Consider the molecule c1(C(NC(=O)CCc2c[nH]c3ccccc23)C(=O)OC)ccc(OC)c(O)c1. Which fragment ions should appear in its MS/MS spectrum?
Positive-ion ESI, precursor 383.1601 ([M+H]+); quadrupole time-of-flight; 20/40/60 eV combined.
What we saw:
130.066 = 446
135.045 = 51
151.040 = 112
152.053 = 315
167.071 = 628
195.066 = 1000
264.103 = 70
323.140 = 113
